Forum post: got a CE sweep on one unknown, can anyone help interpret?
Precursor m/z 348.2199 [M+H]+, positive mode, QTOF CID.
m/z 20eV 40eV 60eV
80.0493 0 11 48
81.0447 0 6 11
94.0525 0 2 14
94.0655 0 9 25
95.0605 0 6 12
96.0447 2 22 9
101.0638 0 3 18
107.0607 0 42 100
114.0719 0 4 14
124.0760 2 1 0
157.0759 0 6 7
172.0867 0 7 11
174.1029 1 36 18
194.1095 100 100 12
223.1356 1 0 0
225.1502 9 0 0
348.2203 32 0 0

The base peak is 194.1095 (C10H13FN3+) when the collision energy is low and 107.0607 (C6H7N2+) when it is high.
- Exercise: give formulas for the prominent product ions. 194.1095 C10H13FN3+; 174.1029 C10H12N3+; 172.0867 C10H10N3+; 114.0719 C6H9FN+; 107.0607 C6H7N2+; 101.0638 C5H8FN+; 96.0447 C5H6NO+; 95.0605 C5H7N2+
- Which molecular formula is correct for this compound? C18H26FN5O
- Propose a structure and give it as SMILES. CCc1noc(C)c1CN(C)CC1CC(F)CN1Cc1ncccn1
